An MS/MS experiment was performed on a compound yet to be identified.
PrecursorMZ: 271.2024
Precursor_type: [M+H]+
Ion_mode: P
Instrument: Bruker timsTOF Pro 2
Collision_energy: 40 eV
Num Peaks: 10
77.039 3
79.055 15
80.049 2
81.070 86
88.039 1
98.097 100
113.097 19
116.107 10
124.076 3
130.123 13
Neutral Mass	270.1943
Formula	C14H26N2O3
Smiles	COC1CCCC(NC(=O)NCC2CCC(O)C2)C1
